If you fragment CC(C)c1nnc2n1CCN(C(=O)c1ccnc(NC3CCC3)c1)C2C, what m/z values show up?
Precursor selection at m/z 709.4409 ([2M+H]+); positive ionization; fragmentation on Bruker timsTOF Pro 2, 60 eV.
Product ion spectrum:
No.	m/e	Int.	assignment
1	138.103	0.027	C7H12N3+
2	175.087	0.026	C10H11N2O+
3	192.150	0.032	C11H18N3+
4	218.129	0.035	C12H16N3O+
5	301.177	0.305	C15H21N6O+
6	327.192	0.029	C17H23N6O+
7	355.224	1.000	C19H27N6O+
CCS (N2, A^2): 264.2
